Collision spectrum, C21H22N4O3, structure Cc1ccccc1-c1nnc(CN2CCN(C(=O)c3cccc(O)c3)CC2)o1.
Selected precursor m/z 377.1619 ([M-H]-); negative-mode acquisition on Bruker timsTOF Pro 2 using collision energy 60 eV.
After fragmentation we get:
mass = 92.027 | height = 44; mass = 93.035 | height = 31; mass = 116.050 | height = 20; mass = 136.041 | height = 22; mass = 148.040 | height = 100; mass = 160.040 | height = 37; mass = 162.057 | height = 78; mass = 217.098 | height = 56
CCS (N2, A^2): 192.3
